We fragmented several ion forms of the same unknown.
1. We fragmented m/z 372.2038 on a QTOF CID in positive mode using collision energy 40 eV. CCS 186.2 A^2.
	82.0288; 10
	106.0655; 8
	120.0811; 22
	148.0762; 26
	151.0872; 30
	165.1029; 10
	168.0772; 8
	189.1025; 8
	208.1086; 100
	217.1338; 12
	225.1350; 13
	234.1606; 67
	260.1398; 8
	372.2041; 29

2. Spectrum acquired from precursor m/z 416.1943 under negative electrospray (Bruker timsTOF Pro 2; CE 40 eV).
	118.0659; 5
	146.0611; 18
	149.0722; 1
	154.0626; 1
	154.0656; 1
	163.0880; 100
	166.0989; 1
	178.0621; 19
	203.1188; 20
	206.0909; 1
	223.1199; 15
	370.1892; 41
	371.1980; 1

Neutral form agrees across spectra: 371.1965 from 372.2038 as [M+H]+; 371.1961 from 416.1943 as [M+HCOO]-.
1. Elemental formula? C19H25N5O3
2. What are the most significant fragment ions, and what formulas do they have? from the [M+H]+ precursor, 234.1606 C13H20N3O+; 208.1086 C10H14N3O2+; 151.0872 C8H11N2O+; 148.0762 C9H10NO+; 120.0811 C8H10N+
3. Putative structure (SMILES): Cc1cncc(CCC(=O)NC2CCN(c3cc(=O)n(C)c(=O)n3C)C2)c1
